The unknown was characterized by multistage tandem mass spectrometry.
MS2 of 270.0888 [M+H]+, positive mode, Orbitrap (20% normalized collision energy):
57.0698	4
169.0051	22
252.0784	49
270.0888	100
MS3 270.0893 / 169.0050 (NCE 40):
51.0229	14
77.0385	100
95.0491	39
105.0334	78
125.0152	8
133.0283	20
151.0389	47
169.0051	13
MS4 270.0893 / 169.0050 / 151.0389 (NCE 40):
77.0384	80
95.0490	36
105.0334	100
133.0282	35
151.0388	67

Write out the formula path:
C13H17ClNO3+, minus C5H11NO gives C8H6ClO2+
FORMULA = C13H16ClNO3
SMILES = CC(C)(C)C(=O)NCc1ccc(Cl)c(C(=O)O)c1
